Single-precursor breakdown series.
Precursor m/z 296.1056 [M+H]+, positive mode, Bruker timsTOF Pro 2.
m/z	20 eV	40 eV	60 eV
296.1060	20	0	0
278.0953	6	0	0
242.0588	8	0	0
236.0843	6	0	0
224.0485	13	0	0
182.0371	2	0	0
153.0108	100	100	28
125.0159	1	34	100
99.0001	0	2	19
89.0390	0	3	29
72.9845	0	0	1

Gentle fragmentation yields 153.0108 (C8H6ClO+) as the main ion, while stronger fragmentation makes 125.0159 (C7H6Cl+) the main ion.
fragments	224.0485 C11H11ClNO2+, 153.0108 C8H6ClO+, 125.0159 C7H6Cl+, 89.0390 C7H5+
formula	C15H18ClNO3
smiles	Cc1cccc(C(=O)N(CCC(=O)O)CC2CC2)c1Cl
name	3-[1-(2-chloro-3-methylphenyl)-N-(cyclopropylmethyl)formamido]propanoic acid
